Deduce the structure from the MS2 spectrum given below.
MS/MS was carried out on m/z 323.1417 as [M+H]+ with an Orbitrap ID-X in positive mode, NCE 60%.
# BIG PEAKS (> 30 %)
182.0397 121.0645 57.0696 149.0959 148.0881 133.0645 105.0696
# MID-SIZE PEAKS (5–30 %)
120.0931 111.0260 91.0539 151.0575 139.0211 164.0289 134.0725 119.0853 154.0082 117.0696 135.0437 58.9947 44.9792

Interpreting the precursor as [M+H]+ gives M = 323.1417 - 1.0073, i.e. 322.1344 Da.
Against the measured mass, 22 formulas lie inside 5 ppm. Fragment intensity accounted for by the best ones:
C11H23ClN6OS +0.5 ppm, 90%
C10H23N6O2PS +1.1 ppm, 100%
C16H22N2O3S -2.1 ppm, 100%
C9H19FN8O2S +2.6 ppm, 100%
C9H22N8OS2 -4.3 ppm, 72%
Rather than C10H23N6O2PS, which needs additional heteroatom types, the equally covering C16H22N2O3S is selected (-2.1 ppm, RDBE 7).
Identify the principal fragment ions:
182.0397 C9H10O2S+, loss of C7H13N2O
149.0959 C10H13O+, loss of C6H10N2O2S
148.0881 C10H12O+, loss of C6H11N2O2S
121.0645 C8H9O+, loss of C8H14N2O2S
57.0696 C4H9+, loss of C12H14N2O3S; butyl cation
Spectrum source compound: CCOc1ccc(C(C)(C)C)cc1S(=O)(=O)n1ccc(C)n1, C16H22N2O3S.
